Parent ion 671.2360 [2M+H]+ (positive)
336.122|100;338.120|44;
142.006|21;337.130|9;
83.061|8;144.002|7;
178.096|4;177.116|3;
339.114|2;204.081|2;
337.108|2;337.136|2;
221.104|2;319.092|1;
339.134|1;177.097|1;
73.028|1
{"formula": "C15H18ClN5O2", "fragments": "336.122 C15H19ClN5O2+; 178.096 C9H12N3O+; 142.006 C6H5ClNO+; 83.061 C4H7N2+", "smiles": "Cn1cc(Cl)cc1C(=O)NC1CCC(=O)NC1c1cncn1C", "instrument": "Bruker timsTOF Pro 2", "collision_energy": "stepped 20/40/60 eV"}
